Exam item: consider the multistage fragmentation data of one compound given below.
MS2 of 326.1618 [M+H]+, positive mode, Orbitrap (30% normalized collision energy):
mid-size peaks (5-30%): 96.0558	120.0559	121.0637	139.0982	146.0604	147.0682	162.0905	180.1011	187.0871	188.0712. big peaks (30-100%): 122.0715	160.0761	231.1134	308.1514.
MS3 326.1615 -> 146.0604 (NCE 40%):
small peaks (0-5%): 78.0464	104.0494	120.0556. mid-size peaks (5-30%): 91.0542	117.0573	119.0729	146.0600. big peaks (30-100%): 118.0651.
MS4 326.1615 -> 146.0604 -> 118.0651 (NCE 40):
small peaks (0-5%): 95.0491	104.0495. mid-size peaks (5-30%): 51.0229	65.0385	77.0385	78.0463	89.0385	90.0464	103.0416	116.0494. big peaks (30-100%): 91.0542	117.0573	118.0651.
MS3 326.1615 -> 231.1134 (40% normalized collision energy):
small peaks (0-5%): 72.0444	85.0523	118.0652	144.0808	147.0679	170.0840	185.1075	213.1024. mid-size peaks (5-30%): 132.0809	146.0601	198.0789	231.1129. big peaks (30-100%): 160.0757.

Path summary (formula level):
C17H20N5O2+ -(C8H12N4O)-> C9H8NO+ -(CO)-> C8H8N+
C17H20N5O2+ -(C4H5N3)-> C13H15N2O2+
{"formula": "C17H19N5O2", "smiles": "Cn1ccc2c(OCC(=O)NCCNc3ncccn3)cccc21"}
